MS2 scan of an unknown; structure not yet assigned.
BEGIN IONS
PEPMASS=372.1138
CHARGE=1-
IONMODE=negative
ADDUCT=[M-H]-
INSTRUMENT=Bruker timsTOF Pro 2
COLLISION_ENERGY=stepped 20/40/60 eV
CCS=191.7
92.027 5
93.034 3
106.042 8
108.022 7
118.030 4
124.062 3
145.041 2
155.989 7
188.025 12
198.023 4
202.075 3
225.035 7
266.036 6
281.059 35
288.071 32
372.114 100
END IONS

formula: C17H19N5O3S
smiles: n1nnc(C(C)NS(=O)(=O)c2ccc(OCc3ccccc3)cc2)n1C
